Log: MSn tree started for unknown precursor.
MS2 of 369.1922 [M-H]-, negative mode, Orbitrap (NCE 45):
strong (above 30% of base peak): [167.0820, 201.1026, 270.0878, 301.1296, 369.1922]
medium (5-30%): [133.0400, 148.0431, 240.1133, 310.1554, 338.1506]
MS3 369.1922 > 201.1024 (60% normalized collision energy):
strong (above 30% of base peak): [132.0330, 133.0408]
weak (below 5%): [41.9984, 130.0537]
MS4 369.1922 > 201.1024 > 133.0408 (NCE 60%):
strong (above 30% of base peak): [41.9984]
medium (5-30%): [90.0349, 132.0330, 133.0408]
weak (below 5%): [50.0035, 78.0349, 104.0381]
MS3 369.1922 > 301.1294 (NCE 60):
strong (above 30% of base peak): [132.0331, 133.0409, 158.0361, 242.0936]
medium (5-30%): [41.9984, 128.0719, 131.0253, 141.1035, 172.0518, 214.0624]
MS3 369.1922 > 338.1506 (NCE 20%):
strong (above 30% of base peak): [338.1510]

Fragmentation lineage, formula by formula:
C20H25N4O3- -(C8H12N2O2)-> C12H13N2O- -(C5H8)-> C7H5N2O-
C20H25N4O3- -(C5H8)-> C15H17N4O3-
C20H25N4O3- -(CH5N)-> C19H20N3O3-
- Suggest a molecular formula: C20H26N4O3
- What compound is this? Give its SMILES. CNC(=O)C1CCCCN1C(=O)c1ccc2c(c1)[nH]c(=O)n2C1CCCC1
